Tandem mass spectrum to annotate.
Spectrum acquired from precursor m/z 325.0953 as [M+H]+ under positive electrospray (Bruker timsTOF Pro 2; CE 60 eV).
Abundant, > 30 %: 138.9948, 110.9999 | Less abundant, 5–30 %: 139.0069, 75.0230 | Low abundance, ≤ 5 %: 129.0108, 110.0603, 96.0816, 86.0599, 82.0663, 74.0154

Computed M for [M+H]+: 325.0953 - 1.0073 = 324.0880
Formula: C15H17ClN2O4, +1.0 ppm, RDBE 8 (one of 73 candidates at 10 ppm).
Fragment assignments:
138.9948 C7H4ClO+, loss of C8H14N2O3
110.9999 C6H4Cl+, loss of C9H14N2O4
82.0663 C5H8N+, loss of C10H10ClNO4
75.0230 C6H3+, loss of C9H15ClN2O4
74.0154 C6H2+, loss of C9H16ClN2O4
Cleavage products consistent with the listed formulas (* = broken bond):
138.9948 *C(=O)c1ccc(Cl)cc1
110.9999 *c1ccc(Cl)cc1
75.0230 *c1ccc(*)cc1
74.0154 *c1ccc(*)cc1
These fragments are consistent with (2S,5S)-1-(4-chlorobenzoyl)-5-(methylcarbamoyl)piperidine-2-carboxylic acid, C15H17ClN2O4 (CNC(=O)C1CCC(C(=O)O)N(C(=O)c2ccc(Cl)cc2)C1).
